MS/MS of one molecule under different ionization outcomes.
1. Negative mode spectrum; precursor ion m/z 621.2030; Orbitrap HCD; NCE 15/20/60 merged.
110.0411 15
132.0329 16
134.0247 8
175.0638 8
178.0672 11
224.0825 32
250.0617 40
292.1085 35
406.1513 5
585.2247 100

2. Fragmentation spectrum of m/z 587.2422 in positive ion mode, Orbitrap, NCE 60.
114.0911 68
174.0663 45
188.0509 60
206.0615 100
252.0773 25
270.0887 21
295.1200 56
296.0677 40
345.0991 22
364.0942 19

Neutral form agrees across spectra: 586.2336 from 621.2030 as [M+Cl]-, 586.2349 from 587.2422 as [M+H]+.
Formula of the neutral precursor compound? C31H31FN6O5
Assign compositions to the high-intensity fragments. from the [M+Cl]- precursor, 585.2247 C31H30FN6O5-, 224.0825 C13H10N3O-, 178.0672 C10H9FNO-, 134.0247 C7H4NO2-, 110.0411 C6H5FN-
Structure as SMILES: O=C(NCCN1CCOCC1)c1cc2c(Oc3ccc(NC(=O)C4(C(=O)Nc5ccc(F)cc5)CC4)cc3)ccnc2[nH]1
Which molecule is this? Tyrosine kinase inhibitor
